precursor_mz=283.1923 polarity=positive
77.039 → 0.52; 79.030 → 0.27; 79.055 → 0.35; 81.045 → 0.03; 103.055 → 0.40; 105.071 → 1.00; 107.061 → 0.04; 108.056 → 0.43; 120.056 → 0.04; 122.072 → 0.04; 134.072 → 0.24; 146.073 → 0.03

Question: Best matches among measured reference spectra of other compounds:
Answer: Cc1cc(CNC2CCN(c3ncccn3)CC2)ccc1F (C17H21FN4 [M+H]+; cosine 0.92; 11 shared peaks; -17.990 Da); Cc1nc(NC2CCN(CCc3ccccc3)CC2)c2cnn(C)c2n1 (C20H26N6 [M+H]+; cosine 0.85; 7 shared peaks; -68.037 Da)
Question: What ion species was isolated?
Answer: [M+H]+
Question: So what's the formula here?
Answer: C17H22N4
Question: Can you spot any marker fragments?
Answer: 77.039 = phenyl
Question: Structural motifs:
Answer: secondary amine, benzene ring, piperidine, pyrimidine
Question: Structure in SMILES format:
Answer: c1ccnc(N2CCC(NCc3ccccc3C)CC2)n1
Question: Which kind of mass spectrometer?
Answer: Bruker timsTOF Pro 2
Question: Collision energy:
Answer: 60 eV
Question: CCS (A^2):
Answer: 167.8
